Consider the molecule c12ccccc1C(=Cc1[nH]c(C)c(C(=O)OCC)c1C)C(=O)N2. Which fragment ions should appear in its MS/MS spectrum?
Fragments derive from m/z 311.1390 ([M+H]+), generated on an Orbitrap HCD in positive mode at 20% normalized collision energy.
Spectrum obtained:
(238.1105, 27) C15H14N2O+
(239.1183, 13) C15H15N2O+
(265.0976, 100) C16H13N2O2+
(282.1005, 3) C16H14N2O3+
(311.1391, 12) C18H19N2O3+
